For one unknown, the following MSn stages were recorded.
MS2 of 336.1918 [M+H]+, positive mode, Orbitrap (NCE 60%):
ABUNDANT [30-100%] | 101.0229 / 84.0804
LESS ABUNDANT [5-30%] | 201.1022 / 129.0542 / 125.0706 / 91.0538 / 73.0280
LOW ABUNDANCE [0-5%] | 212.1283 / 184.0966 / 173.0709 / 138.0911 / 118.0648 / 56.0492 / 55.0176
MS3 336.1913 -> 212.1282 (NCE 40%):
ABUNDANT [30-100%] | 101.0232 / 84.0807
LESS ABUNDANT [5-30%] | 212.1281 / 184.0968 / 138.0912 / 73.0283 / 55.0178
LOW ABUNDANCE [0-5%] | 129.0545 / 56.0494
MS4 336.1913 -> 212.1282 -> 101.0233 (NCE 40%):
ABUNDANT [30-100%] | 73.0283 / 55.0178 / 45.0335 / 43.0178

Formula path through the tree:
C17H26N3O4+ -(C6H8N2O)-> C11H18NO3+ -(C7H13N)-> C4H5O3+
formula: C17H25N3O4
smiles: CCOC(=O)CCC(=O)N1CCCC(Oc2nc(C)cc(C)n2)C1
